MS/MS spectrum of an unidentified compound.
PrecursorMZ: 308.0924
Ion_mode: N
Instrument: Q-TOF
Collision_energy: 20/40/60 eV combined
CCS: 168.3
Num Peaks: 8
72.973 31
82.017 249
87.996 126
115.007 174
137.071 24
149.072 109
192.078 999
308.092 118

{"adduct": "[M-H]-", "formula": "C13H16ClN5O2", "smiles": "c1n[nH]cc1OC1CCCC1NC(=O)c1c(Cl)cnn1C"}
